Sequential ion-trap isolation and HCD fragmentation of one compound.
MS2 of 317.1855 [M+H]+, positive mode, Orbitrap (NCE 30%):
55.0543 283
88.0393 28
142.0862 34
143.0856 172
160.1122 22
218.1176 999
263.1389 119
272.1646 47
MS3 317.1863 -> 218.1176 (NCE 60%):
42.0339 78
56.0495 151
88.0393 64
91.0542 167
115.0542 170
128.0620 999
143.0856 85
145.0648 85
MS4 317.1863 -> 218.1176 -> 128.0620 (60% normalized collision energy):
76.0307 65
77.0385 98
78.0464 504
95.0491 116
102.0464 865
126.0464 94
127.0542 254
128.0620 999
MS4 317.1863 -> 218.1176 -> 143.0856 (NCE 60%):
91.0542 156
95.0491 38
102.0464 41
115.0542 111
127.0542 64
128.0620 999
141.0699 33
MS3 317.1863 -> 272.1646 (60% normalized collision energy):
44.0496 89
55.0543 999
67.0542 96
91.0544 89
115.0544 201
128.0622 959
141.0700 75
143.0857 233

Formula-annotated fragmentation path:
C18H25N2O3+ -(C5H9NO)-> C13H16NO2+ -(C3H8NO2)-> C10H8+
C18H25N2O3+ -(C5H9NO)-> C13H16NO2+ -(C2H5NO2)-> C11H11+
C18H25N2O3+ -(CH3NO)-> C17H22NO2+
What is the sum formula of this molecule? C18H24N2O3
SMILES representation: c1cccc(C2(C(N)=O)CCN(C(=O)COCC3CC3)CC2)c1
